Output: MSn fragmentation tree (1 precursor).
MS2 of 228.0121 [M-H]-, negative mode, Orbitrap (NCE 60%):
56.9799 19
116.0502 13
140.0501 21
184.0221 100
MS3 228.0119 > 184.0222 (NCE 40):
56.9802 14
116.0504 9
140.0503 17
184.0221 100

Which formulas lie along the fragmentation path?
C12H6NO2S- -(CO2)-> C11H6NS-
Q: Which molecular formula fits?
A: C12H7NO2S
Q: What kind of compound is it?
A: Quinolines and derivatives
Q: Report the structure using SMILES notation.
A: O=C(O)c1cc2cc3ccccc3nc2s1
